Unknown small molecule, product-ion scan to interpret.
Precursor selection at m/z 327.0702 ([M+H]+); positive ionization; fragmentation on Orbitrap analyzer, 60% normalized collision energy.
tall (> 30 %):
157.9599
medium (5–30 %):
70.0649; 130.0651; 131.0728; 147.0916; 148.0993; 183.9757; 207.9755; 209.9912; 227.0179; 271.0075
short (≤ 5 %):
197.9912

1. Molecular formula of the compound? C14H19BrN2O2
2. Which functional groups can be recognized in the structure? carbamate, pyridine, pyrrolidine, aryl bromide
3. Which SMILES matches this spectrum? C1CC(c2cncc(Br)c2)N(C(=O)OC(C)(C)C)C1
